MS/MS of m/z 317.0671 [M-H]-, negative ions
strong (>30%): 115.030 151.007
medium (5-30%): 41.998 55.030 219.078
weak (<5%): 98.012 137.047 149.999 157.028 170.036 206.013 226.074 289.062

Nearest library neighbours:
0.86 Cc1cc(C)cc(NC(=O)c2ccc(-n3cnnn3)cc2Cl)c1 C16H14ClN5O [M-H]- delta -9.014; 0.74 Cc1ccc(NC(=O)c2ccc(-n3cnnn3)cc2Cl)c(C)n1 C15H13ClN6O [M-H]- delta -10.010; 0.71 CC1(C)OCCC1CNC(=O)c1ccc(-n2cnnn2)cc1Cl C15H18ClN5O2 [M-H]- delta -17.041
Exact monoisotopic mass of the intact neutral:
318.0744
Predicted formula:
C12H11ClN8O
IHD?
11
Groups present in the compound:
amide; benzene ring; aryl chloride
Which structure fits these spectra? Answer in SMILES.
Cn1cnnc1CNC(=O)c1ccc(-n2cnnn2)cc1Cl
Instrument:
Orbitrap ID-X
Which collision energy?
30% (normalized)
